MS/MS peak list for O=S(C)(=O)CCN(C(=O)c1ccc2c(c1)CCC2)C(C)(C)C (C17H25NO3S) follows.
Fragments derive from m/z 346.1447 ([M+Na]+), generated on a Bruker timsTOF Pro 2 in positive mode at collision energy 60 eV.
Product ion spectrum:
dominant [30-100%]: 117.0699 [C9H9+] 145.0651 [C10H9O+] 188.1069 [C12H14NO+]
intermediate [5-30%]: 91.0544 [C7H7+] 115.0542 [C9H7+]
Collision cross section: 186.6
